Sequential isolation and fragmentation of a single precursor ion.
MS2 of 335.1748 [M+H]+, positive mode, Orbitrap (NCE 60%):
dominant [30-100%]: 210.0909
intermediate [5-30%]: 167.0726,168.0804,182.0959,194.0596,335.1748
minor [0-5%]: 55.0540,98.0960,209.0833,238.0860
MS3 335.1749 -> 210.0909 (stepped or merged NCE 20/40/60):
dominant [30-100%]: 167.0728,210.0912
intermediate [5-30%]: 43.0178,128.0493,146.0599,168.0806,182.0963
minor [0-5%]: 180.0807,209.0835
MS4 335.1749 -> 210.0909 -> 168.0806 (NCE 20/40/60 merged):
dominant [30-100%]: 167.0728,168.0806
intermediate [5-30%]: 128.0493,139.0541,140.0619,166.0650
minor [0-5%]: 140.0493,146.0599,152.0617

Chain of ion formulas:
C21H23N2O2+ -(C7H11NO)-> C14H12NO+ -(C2H2O)-> C12H10N+
{"formula": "C21H22N2O2", "smiles": "Cc1ccc(-c2cc(C(=O)N3CCCCCC3)c3ccccc3n2)o1", "name": "azepan-1-yl[2-(5-methylfuran-2-yl)quinolin-4-yl]methanone"}
